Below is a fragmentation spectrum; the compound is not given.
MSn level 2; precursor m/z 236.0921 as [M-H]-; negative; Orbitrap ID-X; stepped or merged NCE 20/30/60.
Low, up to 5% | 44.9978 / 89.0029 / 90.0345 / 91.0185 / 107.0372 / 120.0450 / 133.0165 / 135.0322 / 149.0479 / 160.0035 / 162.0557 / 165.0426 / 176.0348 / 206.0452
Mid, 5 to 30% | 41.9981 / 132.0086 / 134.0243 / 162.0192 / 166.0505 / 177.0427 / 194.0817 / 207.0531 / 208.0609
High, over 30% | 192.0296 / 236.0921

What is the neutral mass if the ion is [M-H]-? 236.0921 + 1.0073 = 237.0994 Da.
Entry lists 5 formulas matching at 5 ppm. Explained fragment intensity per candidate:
C7H16ClN5O2 +0.5 ppm, 18%
C6H16N5O3P +1.3 ppm, 58%
C10H17F2NOS -2.2 ppm, 64%
C13H16FNS +2.6 ppm, 2%
C12H15NO4 -3.1 ppm, 98%
C10H17F2NOS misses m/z 134.0243; C12H15NO4 gets it as C7H4NO2-.
Consensus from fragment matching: C12H15NO4 (-3.1 ppm error, RDBE 6).
Top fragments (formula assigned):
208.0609 C10H10NO4-, loss of ethylene (C2H4)
194.0817 C10H12NO3-, loss of ketene (C2H2O)
192.0296 C9H6NO4-, loss of C3H8
162.0192 C8H4NO3-, loss of C4H10O
134.0243 C7H4NO2-, loss of C5H10O2
The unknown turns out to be Ethopabate; its formula is C12H15NO4 and its SMILES is c1(NC(C)=O)ccc(C(=O)OC)c(OCC)c1.
